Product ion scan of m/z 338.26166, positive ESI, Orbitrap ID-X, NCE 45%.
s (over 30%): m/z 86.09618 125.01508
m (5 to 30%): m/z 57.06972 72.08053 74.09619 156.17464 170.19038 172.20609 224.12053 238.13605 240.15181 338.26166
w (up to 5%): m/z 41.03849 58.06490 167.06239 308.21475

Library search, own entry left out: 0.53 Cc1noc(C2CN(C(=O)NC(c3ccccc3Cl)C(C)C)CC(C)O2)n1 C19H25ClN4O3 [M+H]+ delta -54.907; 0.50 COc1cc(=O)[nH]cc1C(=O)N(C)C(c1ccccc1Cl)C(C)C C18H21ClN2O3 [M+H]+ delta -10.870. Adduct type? [M]+. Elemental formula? C21H37ClN+. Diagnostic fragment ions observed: 125.01508 = chlorobenzyl, 57.06972 = butyl cation. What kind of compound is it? Phenylbutylamines. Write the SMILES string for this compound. CCCCCCC[N+](CC)(CC)CCCCc1ccc(Cl)cc1. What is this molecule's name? Clofilium.
